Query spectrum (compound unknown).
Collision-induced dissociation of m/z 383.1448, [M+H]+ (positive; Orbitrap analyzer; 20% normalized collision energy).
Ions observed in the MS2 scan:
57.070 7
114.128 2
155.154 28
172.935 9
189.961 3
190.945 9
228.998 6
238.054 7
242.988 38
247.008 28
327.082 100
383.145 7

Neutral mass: 382.1368. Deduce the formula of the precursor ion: C17H28BrN4O+. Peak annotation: 327.082 C13H20BrN4O+, 242.988 C7H8BrN4O+, 228.998 C8H10BrN2O+, 172.935 C4H2BrN2O+, 155.154 C9H19N2+, 57.070 C4H9+. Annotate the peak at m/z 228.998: C8H10BrN2O+. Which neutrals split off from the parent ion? C4H8 (butene) to 327.082. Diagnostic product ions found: 57.070 = butyl cation. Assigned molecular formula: C17H27BrN4O. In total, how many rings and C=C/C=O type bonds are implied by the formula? 6. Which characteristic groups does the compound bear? amide; nitrile; pyrazole; aryl bromide. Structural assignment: CCC(CC)CN(CCC#N)C(=O)c1nn(C(C)(C)C)cc1Br.
